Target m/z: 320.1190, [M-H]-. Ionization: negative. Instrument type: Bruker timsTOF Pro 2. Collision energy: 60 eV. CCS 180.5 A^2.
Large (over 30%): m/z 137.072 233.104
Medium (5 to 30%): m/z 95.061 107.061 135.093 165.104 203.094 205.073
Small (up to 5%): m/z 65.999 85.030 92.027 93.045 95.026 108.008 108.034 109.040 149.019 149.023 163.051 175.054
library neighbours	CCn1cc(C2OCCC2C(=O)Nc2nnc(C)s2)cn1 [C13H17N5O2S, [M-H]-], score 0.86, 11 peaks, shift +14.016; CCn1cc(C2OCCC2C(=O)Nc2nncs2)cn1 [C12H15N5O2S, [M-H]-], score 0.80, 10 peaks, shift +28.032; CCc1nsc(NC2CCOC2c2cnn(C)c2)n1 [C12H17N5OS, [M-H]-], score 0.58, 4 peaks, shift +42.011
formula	C14H19N5O2S
groups	amide; pyrazole
smiles	CCc1nnc(NC(=O)C2CCOC2c2cnn(CC)c2)s1
